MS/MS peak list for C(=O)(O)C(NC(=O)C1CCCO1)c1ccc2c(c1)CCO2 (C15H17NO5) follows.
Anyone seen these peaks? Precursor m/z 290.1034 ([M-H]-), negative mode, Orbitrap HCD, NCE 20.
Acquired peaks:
[246.1130]=100 [218.0817]=54 [216.1025]=9 [41.9981]=3 [290.1035]=2
